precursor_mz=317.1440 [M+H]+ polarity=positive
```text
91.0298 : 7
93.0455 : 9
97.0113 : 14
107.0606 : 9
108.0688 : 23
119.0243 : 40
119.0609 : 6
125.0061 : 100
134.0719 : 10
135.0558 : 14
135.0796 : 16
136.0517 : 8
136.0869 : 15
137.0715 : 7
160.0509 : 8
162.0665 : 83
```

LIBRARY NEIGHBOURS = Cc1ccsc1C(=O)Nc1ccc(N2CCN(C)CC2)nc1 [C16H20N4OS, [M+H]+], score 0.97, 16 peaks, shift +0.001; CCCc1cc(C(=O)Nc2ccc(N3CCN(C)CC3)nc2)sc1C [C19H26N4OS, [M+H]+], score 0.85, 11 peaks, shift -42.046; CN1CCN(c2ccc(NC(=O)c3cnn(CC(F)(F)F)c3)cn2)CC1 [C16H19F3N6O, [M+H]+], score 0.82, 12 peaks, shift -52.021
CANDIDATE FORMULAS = C16H20N4OS (+3.0 ppm), C12H25FO6S (+3.6 ppm), C15H19F3N2O2 (-9.9 ppm); 42 CHNOPSFCl formulas within 10 ppm
FORMULA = C16H20N4OS
FRAGMENTS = 162.0665 C8H8N3O+; 136.0869 C7H10N3+; 125.0061 C6H5OS+; 119.0243 C6H3N2O+; 108.0688 C6H8N2+
SMILES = Cc1csc(C(=O)Nc2ccc(N3CCN(C)CC3)nc2)c1
NAME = 4-methyl-N-[6-(4-methylpiperazin-1-yl)pyridin-3-yl]thiophene-2-carboxamide
INSTRUMENT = Bruker timsTOF Pro 2
COLLISION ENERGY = 60 eV
CCS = 183.5
